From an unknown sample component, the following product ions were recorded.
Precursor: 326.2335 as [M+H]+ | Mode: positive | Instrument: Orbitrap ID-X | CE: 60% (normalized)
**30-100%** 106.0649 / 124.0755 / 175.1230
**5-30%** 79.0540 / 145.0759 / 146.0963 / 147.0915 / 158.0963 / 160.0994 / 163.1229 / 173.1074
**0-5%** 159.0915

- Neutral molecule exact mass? 325.2266
- Molecular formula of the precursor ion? C19H28N5+
- Composition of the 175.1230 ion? C11H15N2+
- Give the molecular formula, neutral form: C19H27N5
- Index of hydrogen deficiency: 9
- Structural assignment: Cc1ccc(CNc2nccc(C(C)(C)C)n2)c(N2CCCC2)n1
